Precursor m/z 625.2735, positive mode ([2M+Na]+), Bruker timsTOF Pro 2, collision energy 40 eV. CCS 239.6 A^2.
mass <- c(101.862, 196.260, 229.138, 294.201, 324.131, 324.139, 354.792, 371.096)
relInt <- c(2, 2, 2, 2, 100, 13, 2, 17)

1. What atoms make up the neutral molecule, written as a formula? C16H19N3O3
